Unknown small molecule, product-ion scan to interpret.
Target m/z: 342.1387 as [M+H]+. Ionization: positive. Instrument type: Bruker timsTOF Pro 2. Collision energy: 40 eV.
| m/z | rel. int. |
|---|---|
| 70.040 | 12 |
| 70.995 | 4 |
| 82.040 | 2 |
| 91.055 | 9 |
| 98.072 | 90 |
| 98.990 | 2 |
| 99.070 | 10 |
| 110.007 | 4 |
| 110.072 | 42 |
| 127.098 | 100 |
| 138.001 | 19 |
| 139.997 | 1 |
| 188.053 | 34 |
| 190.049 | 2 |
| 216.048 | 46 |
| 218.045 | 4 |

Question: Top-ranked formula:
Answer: C17H19N5OS
Question: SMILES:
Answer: CCn1cnnc1CNC(=O)Cc1csc(Cc2ccccc2)n1
